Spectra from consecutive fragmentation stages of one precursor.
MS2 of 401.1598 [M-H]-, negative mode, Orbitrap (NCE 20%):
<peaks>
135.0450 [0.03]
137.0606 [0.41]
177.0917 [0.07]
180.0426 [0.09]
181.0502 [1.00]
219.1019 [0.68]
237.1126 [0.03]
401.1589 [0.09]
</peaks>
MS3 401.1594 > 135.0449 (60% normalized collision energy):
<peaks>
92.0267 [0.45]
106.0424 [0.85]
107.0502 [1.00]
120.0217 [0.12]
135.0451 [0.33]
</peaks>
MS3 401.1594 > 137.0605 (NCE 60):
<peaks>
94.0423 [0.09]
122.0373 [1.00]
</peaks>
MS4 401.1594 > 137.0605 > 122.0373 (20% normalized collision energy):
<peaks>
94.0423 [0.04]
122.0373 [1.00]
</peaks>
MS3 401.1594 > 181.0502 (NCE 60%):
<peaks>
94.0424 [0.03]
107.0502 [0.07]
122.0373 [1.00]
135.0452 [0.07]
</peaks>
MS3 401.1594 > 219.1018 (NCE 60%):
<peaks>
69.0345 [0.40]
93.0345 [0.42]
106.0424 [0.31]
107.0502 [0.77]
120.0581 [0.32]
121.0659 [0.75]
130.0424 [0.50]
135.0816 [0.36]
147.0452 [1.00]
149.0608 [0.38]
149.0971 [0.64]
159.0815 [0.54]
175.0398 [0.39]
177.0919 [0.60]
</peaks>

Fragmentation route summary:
C22H25O7- -(C14H18O5)-> C8H7O2-
C22H25O7- -(C14H16O5)-> C8H9O2- -(CH3)-> C7H6O2-
C22H25O7- -(C13H16O3)-> C9H9O4-
C22H25O7- -(C9H10O4)-> C13H15O3-
FORMULA: C22H26O7
SMILES: CCCC1=CC2=C(CO1)C(=O)C(C)(O)C(OC(=O)c1c(C)cc(OC)cc1O)C2
